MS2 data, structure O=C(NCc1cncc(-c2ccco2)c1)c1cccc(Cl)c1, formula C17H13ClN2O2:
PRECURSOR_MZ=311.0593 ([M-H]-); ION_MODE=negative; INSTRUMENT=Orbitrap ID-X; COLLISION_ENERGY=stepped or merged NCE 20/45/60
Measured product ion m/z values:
311.058 ... 100, 199.050 ... 10, 144.045 ... 10,
41.998 ... 2
